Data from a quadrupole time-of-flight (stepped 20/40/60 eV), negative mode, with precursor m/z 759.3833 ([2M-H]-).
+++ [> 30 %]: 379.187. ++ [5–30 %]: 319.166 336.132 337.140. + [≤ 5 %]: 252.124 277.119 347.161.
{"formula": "C19H28N2O6", "groups": "carboxylic acid, amide, methoxy, tertiary amine, benzene ring, morpholine", "smiles": "COc1cc(C(=O)N2CCOC(CN(C)CC(=O)O)C2)ccc1OC(C)C", "name": "2-[({4-[3-methoxy-4-(propan-2-yloxy)benzoyl]morpholin-2-yl}methyl)(methyl)amino]acetic acid"}
